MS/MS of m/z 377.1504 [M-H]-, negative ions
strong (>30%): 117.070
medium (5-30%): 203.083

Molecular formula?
C22H22N2O4
For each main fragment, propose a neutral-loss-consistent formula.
203.083 C11H11N2O2-, 117.070 C9H9-
Determine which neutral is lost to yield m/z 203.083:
C11H10O2
Output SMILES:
O=C(O)C1CN(C(=O)c2cccc(N3CCCC3=O)c2)CC1c1ccccc1
Which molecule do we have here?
rac-(3R,4R)-1-[3-(2-oxopyrrolidin-1-yl)benzoyl]-4-phenylpyrrolidine-3-carboxylic acid
MS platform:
Bruker timsTOF Pro 2
Collision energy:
40 eV
CCS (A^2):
208.5
